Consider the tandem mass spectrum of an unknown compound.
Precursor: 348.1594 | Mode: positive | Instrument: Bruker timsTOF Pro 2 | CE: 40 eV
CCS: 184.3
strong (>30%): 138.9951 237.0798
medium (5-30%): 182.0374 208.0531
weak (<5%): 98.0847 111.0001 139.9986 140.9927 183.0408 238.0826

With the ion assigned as [M+H]+, the free molecule has mass 348.1594 - 1.0073 = 347.1521.
10 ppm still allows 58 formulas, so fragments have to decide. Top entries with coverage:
C17H22ClN5O +2.4 ppm, 97%
C16H22N5O2P +2.9 ppm, 97%
C15H26FN3OS2 +5.7 ppm, 97%
C13H26N5O2PS -6.8 ppm, 97%
No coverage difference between C17H22ClN5O and C16H22N5O2P was observed; formula = C17H22ClN5O (+2.4 ppm, RDBE 9).
Going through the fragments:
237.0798 C12H14ClN2O+, loss of C5H9N3
208.0531 C11H11ClNO+, loss of C6H12N4
182.0374 C9H9ClNO+, loss of C8H14N4
138.9951 C7H4ClO+, loss of C10H19N5
111.0001 C6H4Cl+, loss of C11H19N5O
Each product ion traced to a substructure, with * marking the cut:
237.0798 *CN1CCN(C(=O)c2ccc(Cl)cc2)CC1
208.0531 *CCN(CC*)C(=O)c1ccc(Cl)cc1
138.9951 *C(=O)c1ccc(Cl)cc1
111.0001 *c1ccc(Cl)cc1
The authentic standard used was 1-(4-chlorobenzoyl)-4-[(4-ethyl-5-methyl-4H-1,2,4-triazol-3-yl)methyl]piperazine, C17H22ClN5O, SMILES CCn1c(C)nnc1CN1CCN(C(=O)c2ccc(Cl)cc2)CC1.
